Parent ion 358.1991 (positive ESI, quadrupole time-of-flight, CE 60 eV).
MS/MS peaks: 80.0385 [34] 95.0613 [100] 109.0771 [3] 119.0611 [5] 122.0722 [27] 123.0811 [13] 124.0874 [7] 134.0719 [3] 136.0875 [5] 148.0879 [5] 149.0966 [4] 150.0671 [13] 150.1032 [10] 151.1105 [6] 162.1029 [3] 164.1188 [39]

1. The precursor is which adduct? [M+H]+
2. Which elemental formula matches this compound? C17H23N7O2
3. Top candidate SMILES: Cc1cc(N2CCCC(NC(=O)c3cnc(N(C)C)cn3)C2=O)n(C)n1
